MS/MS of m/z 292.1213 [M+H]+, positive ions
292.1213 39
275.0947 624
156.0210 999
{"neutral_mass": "291.1138", "formula": "C15H18ClN3O", "precursor_ion": "C15H19ClN3O+", "fragments": "275.0947 C15H16ClN2O+; 156.0210 C7H7ClNO+", "smiles": "CCn1cc(Cl)cc1C(=O)NCC(N)c1ccccc1", "instrument": "Orbitrap ID-X", "collision_energy": "15% (normalized)"}
